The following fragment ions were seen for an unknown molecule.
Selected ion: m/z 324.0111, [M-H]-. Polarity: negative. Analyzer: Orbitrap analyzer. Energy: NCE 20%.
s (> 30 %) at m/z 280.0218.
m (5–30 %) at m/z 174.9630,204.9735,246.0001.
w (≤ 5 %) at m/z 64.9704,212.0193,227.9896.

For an [M-H]- ion, the uncharged species has mass 324.0111 + 1.0073 = 325.0184 Da.
Within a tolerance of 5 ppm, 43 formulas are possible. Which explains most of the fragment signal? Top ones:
C8H15F3NO3PS2 +0.2 ppm, 100%
C10H13FNO6PS -0.5 ppm, 100%
C11H13ClFNO5S -1.0 ppm, 100%
C9H9F2N3O6S +1.1 ppm, 100%
Coverage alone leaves C11H13ClFNO5S and C9H9F2N3O6S tied. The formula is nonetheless C11H13ClFNO5S (-1.0 ppm, RDBE 5).
Given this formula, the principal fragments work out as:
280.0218 C10H12ClFNO3S-, loss of carbon dioxide (CO2)
246.0001 C9H9ClNO3S-, loss of C2H3FO2
227.9896 C9H7ClNO2S-, loss of C2H5FO3
204.9735 C7H6ClO3S-, loss of C4H6FNO2
174.9630 C6H4ClO2S-, loss of C5H8FNO3
64.9704 HO2S-, loss of C11H11ClFNO3
Fragment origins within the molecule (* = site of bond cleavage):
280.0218 *c1cc(Cl)cc(S(=O)(=O)NCCCF)c1OC
246.0001 *CCNS(=O)(=O)c1cc(Cl)cc(*)c1OC
204.9735 *c1cc(Cl)cc(S(*)(=O)=O)c1OC
Best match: COc1c(C(=O)O)cc(Cl)cc1S(=O)(=O)NCCCF [C11H13ClFNO5S]
